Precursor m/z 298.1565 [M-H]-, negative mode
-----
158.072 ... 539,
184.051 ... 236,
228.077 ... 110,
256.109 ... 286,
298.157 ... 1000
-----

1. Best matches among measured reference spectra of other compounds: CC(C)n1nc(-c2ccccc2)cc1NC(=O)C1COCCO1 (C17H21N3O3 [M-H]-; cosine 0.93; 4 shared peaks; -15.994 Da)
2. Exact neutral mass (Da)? 299.1634
3. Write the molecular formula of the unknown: C17H21N3O2
4. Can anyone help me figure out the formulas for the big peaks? 256.109 C14H14N3O2-, 228.077 C12H10N3O2-, 184.051 C10H6N3O-, 158.072 C9H8N3-
5. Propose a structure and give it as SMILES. CC(C)n1nc(-c2ccccc2)cc1NC(=O)C1CCCO1
6. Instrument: Bruker timsTOF Pro 2
7. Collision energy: stepped 20/40/60 eV
8. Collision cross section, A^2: 180.9
